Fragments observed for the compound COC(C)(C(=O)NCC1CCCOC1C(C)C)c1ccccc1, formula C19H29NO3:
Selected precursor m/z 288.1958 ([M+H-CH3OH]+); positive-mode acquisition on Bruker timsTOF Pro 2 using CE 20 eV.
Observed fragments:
288.1962 (rel. int. 57) 260.2015 (rel. int. 100) 160.0766 (rel. int. 16)
148.0758 (rel. int. 92) 141.1278 (rel. int. 40) 139.1122 (rel. int. 6)
131.0497 (rel. int. 42) 123.1173 (rel. int. 31) 120.0813 (rel. int. 15)
105.0700 (rel. int. 3) 103.0549 (rel. int. 52) 95.0854 (rel. int. 3)
85.0668 (rel. int. 6) 81.0703 (rel. int. 29) 71.0495 (rel. int. 6)
67.0547 (rel. int. 4)
